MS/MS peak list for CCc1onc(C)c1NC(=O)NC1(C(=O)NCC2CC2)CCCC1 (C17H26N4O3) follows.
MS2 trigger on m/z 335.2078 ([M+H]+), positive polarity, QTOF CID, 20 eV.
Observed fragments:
S, over 30%:
236.1397 [C12H18N3O2+], 183.1493 [C10H19N2O+]
M, 5 to 30%:
264.1347 [C13H18N3O3+], 209.1294 [C11H17N2O2+], 84.0811 [C5H10N+]
W, up to 5%:
166.1233 [C10H16NO+]
